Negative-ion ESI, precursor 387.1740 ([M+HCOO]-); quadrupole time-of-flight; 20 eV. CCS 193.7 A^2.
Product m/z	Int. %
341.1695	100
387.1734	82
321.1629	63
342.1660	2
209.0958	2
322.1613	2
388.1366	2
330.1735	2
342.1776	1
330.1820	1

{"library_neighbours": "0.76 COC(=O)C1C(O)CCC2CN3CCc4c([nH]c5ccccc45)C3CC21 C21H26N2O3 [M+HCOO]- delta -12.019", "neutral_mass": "342.1755", "formula": "C17H24F2N2O3", "fragments": "341.1695 C17H23F2N2O3-", "neutral_losses": "CH2O2 (formic acid from the adduct) to 341.1695", "rdbe": "6", "smiles": "COc1ccc(CNC(=O)NCC2CCC(F)(F)CC2)cc1OC"}
